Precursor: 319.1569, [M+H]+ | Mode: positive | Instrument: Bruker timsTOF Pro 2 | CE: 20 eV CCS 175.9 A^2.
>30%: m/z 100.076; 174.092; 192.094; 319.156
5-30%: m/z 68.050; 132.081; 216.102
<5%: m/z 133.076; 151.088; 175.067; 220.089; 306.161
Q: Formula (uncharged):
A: C16H19FN4O2
Q: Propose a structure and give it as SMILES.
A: COC1CNC(C(=O)Nc2cnn(-c3ccccc3F)c2C)C1
